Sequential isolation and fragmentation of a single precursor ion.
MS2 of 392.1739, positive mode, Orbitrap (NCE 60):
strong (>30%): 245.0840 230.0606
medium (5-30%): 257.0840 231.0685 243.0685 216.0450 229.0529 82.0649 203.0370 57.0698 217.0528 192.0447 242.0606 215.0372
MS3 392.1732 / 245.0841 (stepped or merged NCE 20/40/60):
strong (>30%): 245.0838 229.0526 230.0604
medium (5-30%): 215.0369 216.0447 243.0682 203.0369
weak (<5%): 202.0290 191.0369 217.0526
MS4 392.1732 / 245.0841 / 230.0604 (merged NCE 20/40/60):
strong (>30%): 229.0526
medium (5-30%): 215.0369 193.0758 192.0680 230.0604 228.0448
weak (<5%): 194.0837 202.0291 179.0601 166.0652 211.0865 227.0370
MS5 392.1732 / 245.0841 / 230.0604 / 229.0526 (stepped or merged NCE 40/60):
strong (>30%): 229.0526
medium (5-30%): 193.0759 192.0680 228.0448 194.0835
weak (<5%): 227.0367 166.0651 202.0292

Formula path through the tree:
C20H27ClN3O3+, minus C6H13NO3 gives C14H14ClN2+, minus CH3 gives C13H11ClN2+, minus H gives C13H10ClN2+
{"adduct": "[M+H]+", "formula": "C20H26ClN3O3", "smiles": "CC(C)(C)OC(=O)N1CCC(C(C)(O)c2ccc3cnc(Cl)cc3n2)CC1"}
